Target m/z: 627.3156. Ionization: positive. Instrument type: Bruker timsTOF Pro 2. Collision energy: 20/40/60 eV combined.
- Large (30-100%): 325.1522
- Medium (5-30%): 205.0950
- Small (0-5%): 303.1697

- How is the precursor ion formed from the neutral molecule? [2M+Na]+
- Give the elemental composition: C17H22N2O3
- Unsaturation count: 8
- Compound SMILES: CNC(=O)C1CCN(C(=O)C2CCc3cc(C)ccc3O2)C1
